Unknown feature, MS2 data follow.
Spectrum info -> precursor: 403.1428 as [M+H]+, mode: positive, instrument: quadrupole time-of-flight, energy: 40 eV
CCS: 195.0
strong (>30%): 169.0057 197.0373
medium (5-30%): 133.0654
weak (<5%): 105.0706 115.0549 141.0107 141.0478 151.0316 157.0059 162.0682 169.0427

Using [M+H]+, the arithmetic 403.1428 - 1.0073 gives 402.1355 Da for M.
Taking C21H23ClN2O4 from the 160 candidates at 10 ppm (+2.2 ppm error, RDBE 11).
Observed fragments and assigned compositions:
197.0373 C10H10ClO2+, loss of C11H14N2O2
169.0057 C8H6ClO2+, loss of C13H18N2O2
157.0059 C7H6ClO2+, loss of C14H18N2O2
133.0654 C9H9O+, loss of C12H15ClN2O3
105.0706 C8H9+, loss of C13H15ClN2O4
Everything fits CN(C)C(=O)C1CN(Cc2cc(Cl)c3c(c2)OCCCO3)c2ccccc2O1, a C21H23ClN2O4 molecule.
